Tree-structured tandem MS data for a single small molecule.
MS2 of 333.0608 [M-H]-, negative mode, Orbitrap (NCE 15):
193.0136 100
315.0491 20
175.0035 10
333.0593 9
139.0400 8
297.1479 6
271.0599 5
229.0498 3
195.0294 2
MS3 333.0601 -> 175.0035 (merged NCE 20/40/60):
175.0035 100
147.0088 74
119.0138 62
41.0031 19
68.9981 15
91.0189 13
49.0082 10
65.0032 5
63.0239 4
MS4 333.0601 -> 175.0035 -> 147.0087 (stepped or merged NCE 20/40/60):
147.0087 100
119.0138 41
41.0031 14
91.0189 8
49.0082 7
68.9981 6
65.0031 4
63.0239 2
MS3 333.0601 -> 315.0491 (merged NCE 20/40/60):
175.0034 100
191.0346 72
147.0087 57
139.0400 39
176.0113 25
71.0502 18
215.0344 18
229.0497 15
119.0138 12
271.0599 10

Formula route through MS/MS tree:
C16H13O8- -(C7H10O4)-> C9H3O4- -(CO)-> C8H3O3-
C16H13O8- -(H2O)-> C16H11O7-
Q: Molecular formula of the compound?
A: C16H14O8
Q: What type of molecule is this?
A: Flavans
Q: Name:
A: Cedrin
Q: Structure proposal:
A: Cc1c(O)cc2c(c1O)C(=O)C(O)C(c1cc(O)c(O)c(O)c1)O2
